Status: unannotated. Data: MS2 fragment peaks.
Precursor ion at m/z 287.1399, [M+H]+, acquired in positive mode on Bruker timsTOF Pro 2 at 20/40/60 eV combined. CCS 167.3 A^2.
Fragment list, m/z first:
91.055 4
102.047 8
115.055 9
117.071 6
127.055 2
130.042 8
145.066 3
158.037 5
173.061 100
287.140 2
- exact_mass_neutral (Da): 286.1317
- Ion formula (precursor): C16H19N2O3+
- Key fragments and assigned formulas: 173.061 C11H9O2+, 130.042 C9H6O+, 117.071 C9H9+, 115.055 C9H7+, 102.047 C8H6+
- Determine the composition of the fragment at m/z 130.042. C9H6O+
- What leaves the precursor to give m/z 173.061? C5H10N2O
- Assigned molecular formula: C16H18N2O3
- Calc. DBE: 9
- Which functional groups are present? amide; benzene ring; furan
- Tentative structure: CCc1oc2ccccc2c1C(=O)N1CC(C)(C(N)=O)C1
- Identity: 1-(2-ethyl-1-benzofuran-3-carbonyl)-3-methylazetidine-3-carboxamide
